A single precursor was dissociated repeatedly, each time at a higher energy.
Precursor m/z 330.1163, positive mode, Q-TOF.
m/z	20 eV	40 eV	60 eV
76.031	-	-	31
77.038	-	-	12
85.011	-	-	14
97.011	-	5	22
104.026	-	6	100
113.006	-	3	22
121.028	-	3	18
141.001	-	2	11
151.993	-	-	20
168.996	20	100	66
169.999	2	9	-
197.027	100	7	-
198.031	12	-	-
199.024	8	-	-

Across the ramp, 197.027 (C9H9O3S+) is the base peak at the low end and 104.026 (C7H4O+) at the high end.
Question: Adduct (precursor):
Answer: [M+H]+
Question: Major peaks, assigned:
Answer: 197.027 C9H9O3S+; 168.996 C7H5O3S+; 151.993 C7H4O2S+; 141.001 C6H5O2S+; 113.006 C5H5OS+; 104.026 C7H4O+; 97.011 C5H5S+; 77.038 C6H5+
Question: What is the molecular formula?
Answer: C18H19NO3S
Question: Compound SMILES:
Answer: CCS(=O)(=O)c1ccccc1C(=O)Nc1ccc2c(c1)CCC2
Question: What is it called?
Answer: N-(2,3-dihydro-1H-inden-5-yl)-2-(ethanesulfonyl)benzamide
